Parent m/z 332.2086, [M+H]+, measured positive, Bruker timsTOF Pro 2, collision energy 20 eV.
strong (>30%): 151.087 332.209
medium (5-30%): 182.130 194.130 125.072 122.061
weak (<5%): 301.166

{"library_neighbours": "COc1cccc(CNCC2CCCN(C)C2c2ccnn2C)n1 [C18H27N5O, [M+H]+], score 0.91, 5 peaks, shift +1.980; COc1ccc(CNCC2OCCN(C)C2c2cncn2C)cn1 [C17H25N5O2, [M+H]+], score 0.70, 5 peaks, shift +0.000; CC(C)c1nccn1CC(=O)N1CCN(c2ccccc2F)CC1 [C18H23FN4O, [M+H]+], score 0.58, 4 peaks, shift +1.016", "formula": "C17H25N5O2", "fragments": "194.130 C10H16N3O+, 182.130 C9H16N3O+, 151.087 C8H11N2O+", "groups": "methoxy; secondary amine; tertiary amine; pyridine; morpholine; pyrazole", "smiles": "COc1cccc(CNCC2OCCN(C)C2c2ccnn2C)n1"}
